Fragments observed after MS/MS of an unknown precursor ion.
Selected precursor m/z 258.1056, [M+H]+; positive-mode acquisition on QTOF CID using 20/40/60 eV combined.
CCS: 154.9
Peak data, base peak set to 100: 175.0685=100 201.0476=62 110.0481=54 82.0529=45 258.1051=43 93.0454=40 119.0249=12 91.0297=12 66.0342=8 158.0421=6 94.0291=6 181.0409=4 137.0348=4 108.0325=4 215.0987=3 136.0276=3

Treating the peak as [M+H]+ leaves a neutral of 258.1056 - 1.0073 = 257.0983 Da.
Mass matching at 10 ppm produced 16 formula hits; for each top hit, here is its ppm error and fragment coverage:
C13H17ClFNO +0.2 ppm, 50%
C11H13F2N3O2 +2.9 ppm, 100%
C6H14ClF2N7 +6.2 ppm, 53%
Taking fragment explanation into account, C11H13F2N3O2 ranks highest (+2.9 ppm; RDBE 6).
Breaking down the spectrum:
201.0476 C8H7F2N2O2+, loss of C3H7N
181.0409 C8H6FN2O2+, loss of C3H8FN
175.0685 C7H9F2N2O+, loss of C4H5NO
158.0421 C7H6F2NO+, loss of C4H8N2O
137.0348 C6H5N2O2+, loss of C5H9F2N
94.0291 C5H4NO+, loss of C6H10F2N2O
82.0529 C4H6N2+, loss of C7H8F2NO2
66.0342 C4H4N+, loss of C7H10F2N2O2
Proposed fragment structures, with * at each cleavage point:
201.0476 *C(=O)Nc1cccc(OCC(F)F)n1
175.0685 *Nc1cccc(OCC(F)F)n1
158.0421 *c1cccc(OCC(F)F)n1
137.0348 *Oc1cccc(NC(*)=O)n1
Best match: 1-[6-(2,2-difluoroethoxy)pyridin-2-yl]-3-(prop-2-en-1-yl)urea (C11H13F2N3O2), SMILES C(C=C)NC(=O)Nc1cccc(OCC(F)F)n1
